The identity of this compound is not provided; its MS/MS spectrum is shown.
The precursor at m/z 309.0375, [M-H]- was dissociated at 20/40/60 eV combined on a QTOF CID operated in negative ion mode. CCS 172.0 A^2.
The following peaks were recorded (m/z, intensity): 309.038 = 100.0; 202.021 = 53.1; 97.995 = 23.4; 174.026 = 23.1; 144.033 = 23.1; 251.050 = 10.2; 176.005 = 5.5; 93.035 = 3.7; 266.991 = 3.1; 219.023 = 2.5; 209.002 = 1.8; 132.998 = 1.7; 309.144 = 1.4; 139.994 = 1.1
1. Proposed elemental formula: C13H14N2O3S2
2. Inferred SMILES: CC(C)S(=O)(=O)c1ccc(C(=O)Nc2nccs2)cc1
3. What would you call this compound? 4-(propane-2-sulfonyl)-N-(1,3-thiazol-2-yl)benzamide
